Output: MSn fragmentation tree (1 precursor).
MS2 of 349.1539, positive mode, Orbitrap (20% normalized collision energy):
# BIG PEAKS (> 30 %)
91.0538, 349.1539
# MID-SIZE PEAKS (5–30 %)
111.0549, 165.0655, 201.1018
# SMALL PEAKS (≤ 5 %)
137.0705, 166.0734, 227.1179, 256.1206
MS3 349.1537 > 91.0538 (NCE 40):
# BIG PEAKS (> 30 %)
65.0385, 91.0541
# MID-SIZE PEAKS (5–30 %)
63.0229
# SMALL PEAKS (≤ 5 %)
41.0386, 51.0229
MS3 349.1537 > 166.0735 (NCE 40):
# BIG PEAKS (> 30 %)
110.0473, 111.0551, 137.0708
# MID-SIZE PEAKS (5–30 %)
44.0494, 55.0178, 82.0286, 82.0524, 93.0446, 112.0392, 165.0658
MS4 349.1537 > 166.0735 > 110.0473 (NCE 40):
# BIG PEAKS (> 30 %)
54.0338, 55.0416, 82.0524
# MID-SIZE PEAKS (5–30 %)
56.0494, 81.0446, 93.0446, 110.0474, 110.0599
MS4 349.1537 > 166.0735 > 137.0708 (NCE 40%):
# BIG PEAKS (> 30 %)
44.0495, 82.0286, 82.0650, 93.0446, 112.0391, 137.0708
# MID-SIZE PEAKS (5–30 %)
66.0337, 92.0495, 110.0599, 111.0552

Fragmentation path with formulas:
C21H21N2O3+ -(C14H14N2O3)-> C7H7+
C21H21N2O3+ -(C13H11O)-> C8H10N2O2+ -(C3H4O)-> C5H6N2O+
C21H21N2O3+ -(C13H11O)-> C8H10N2O2+ -(CHO)-> C7H9N2O+
Which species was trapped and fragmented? [M+H]+
Formula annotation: C21H20N2O3
Title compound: N-[3-(benzyloxy)-2-pyridinyl]-2-phenoxypropanamide
Deduced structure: CC(Oc1ccccc1)C(=O)Nc1ncccc1OCc1ccccc1
